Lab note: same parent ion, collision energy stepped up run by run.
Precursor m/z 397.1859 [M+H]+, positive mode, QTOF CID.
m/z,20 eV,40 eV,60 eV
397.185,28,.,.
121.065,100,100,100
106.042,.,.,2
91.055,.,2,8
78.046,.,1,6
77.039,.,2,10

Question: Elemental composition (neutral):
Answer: C19H23F3N4O2
Question: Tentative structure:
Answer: COc1ccc(Cn2ccc(NC(=O)N3CCC(C(F)(F)F)C3(C)C)n2)cc1
Question: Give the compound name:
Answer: N-{1-[(4-methoxyphenyl)methyl]-1H-pyrazol-3-yl}-2,2-dimethyl-3-(trifluoromethyl)pyrrolidine-1-carboxamide
